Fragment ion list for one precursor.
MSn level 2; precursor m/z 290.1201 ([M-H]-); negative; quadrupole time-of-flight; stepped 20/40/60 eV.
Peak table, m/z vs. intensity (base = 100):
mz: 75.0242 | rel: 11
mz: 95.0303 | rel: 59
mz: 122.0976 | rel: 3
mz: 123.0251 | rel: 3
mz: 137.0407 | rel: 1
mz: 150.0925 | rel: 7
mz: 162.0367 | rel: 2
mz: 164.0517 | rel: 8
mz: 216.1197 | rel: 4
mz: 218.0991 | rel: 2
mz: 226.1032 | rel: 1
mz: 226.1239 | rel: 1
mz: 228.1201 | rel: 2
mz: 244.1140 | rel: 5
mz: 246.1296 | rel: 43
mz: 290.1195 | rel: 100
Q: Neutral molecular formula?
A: C16H18FNO3
Q: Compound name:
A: 1-(3-fluorobenzoyl)-octahydro-1H-indole-2-carboxylic acid
Q: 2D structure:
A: O=C(O)C1CC2CCCCC2N1C(=O)c1cccc(F)c1
